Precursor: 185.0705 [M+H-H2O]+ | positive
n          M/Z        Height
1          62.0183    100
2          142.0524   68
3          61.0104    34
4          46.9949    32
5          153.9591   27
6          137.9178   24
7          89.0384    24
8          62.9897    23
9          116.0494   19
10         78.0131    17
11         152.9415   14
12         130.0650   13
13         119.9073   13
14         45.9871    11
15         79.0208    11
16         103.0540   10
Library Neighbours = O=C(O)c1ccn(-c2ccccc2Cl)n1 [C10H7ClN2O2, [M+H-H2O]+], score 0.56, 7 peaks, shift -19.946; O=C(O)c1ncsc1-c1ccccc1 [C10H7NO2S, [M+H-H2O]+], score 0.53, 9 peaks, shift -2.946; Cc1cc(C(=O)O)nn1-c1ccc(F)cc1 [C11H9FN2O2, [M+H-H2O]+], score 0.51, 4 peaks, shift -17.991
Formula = C11H10N2O2
Fragments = 142.0524 C9H6N2+
Groups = carboxylic acid, benzene ring, pyrazole
Smiles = Cc1cc(C(=O)O)nn1-c1ccccc1
Instrument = Orbitrap ID-X
Collision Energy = NCE 45%
